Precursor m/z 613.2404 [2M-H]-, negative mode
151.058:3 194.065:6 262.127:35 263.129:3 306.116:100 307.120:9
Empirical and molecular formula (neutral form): C16H21NO3S
Formula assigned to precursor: C32H41N2O6S2-
Which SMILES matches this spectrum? c1cc(CSCC)ccc1C(=O)N1CCC(C)(C(=O)O)C1
Instrument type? Bruker timsTOF Pro 2
CE: stepped 20/40/60 eV
Collision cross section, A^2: 243.6
